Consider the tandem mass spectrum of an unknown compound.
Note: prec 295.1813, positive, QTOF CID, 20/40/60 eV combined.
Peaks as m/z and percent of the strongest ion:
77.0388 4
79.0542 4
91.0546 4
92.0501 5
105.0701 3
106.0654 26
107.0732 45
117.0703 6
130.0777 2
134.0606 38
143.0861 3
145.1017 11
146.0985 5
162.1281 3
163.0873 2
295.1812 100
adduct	[M+H]+
formula	C19H22N2O
smiles	C(C(=O)N1CCc2ccccc2C1(C)C)c1ccc(C)nc1
